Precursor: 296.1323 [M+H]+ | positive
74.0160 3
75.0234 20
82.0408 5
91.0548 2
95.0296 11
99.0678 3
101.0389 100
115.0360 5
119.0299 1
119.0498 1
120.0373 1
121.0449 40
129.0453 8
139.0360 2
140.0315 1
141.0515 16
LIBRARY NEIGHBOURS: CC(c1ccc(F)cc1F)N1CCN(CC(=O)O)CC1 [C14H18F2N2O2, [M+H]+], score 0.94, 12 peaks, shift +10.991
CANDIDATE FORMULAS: C8H21N7OS2 (+0.4 ppm), C13H15F2N5O (+1.9 ppm), C8H18FN7O2S (+8.0 ppm); 20 CHNOPSFCl formulas within 10 ppm
FORMULA: C13H15F2N5O
PRECURSOR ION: C13H16F2N5O+
FRAGMENTS: 121.0449 C8H6F+, 101.0389 C8H5+, 75.0234 C6H3+
SMILES: c1cc(C(C)n2cc(CNC(=O)NC)nn2)c(F)cc1F
NAME: 1-({1-[(1S)-1-(2,4-difluorophenyl)ethyl]-1H-1,2,3-triazol-4-yl}methyl)-3-methylurea
INSTRUMENT: Bruker timsTOF Pro 2
COLLISION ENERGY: 60 eV
CCS: 242.1
